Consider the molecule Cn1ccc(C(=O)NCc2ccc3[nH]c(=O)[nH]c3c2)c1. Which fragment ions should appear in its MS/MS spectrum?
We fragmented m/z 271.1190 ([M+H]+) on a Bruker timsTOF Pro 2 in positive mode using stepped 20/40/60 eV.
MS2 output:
mass_to_charge <- c(82.0648, 92.0492, 108.0444, 119.0600, 125.0713, 147.0556)
rel_int <- c(5, 8, 11, 3, 4, 100)
